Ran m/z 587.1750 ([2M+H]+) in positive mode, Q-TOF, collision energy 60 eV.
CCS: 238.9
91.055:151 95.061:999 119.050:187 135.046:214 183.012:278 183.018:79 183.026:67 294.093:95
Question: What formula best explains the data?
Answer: C13H15N3O3S
Question: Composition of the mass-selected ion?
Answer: C26H31N6O6S2+
Question: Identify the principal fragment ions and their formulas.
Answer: 119.050 C8H7O+, 95.061 C5H7N2+, 91.055 C7H7+
Question: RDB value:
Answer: 8
Question: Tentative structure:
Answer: O=S(=O)(NCCc1cn[nH]c1)c1cccc2c1OCC2
